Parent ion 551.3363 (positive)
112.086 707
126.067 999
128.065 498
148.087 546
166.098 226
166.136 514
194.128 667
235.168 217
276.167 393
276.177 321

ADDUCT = [2M+H]+
NEUTRAL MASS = 275.1634
FORMULA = C15H21N3O2
FRAGMENTS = 194.128 C10H16N3O+, 166.098 C8H12N3O+, 148.087 C8H10N3+, 126.067 C5H8N3O+
SMILES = c1(C2CCC2)nc(C2CC(=O)N(CC3CCC3)C2)no1
INSTRUMENT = Bruker timsTOF Pro 2
COLLISION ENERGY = 60 eV
CCS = 238.8
